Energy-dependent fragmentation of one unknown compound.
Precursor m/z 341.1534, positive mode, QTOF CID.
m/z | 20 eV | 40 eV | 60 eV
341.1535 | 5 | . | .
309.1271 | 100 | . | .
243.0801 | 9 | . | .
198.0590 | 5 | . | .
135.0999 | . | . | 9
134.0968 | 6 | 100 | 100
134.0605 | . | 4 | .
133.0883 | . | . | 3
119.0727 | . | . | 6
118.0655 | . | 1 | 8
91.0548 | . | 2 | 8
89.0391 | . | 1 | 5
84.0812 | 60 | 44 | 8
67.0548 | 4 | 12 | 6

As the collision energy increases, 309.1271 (C15H21N2O3S+) gives way to 134.0968 (C9H12N+) as the dominant ion.
Adduct:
[M+H]+
From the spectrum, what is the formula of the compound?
C16H24N2O4S
Which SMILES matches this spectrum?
COCC1CCC1NC(=O)Cc1ccc(S(=O)(=O)N(C)C)cc1
